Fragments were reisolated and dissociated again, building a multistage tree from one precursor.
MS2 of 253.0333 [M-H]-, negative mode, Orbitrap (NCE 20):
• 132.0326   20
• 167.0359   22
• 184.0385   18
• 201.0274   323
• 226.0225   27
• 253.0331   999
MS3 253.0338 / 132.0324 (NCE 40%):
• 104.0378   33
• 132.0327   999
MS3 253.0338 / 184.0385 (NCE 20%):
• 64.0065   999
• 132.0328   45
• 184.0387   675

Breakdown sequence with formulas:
C10H4F3N4O-, minus CF3 gives C9H4N4O-
- What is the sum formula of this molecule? C10H5F3N4O
- What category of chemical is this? Benzene and substituted derivatives / Phenylhydrazines
- Annotation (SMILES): N#CC(C#N)=NNc1ccc(OC(F)(F)F)cc1
- Which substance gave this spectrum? FCCP
